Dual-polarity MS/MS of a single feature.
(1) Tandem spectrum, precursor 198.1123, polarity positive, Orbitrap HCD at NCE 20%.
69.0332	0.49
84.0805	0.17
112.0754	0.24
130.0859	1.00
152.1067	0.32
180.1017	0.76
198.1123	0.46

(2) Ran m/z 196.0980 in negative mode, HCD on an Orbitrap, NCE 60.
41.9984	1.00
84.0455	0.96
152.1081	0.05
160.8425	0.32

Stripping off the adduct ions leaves 197.1050 from 198.1123 as [M+H]+; 197.1053 from 196.0980 as [M-H]-.
1. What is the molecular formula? C10H15NO3
2. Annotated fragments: from the [M+H]+ precursor, 180.1017 C10H14NO2+, 152.1067 C9H14NO+, 130.0859 C6H12NO2+, 112.0754 C6H10NO+, 69.0332 C4H5O+
3. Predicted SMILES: O=C(O)C1CCCN(C(=O)C2CC2)C1
